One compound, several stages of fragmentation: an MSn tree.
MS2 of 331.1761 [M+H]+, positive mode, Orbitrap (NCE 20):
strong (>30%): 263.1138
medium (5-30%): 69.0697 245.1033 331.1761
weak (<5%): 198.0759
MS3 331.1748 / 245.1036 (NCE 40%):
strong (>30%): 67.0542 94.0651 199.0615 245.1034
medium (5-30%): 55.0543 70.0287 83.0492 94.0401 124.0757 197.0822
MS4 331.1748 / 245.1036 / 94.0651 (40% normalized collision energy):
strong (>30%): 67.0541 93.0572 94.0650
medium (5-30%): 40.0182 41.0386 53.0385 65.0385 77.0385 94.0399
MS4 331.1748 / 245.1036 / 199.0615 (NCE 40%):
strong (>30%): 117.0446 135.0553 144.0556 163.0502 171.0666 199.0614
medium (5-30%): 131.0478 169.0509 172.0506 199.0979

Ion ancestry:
C17H23N4O3+, minus C5H10O gives C12H13N4O2+, minus C6H5N3O2 gives C6H8N+
C17H23N4O3+, minus C5H10O gives C12H13N4O2+, minus C2H6O gives C10H7N4O+
{"formula": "C17H22N4O3", "smiles": "CC(C1CC1)n1nccc1NC(=O)c1coc(C2CCOCC2)n1"}
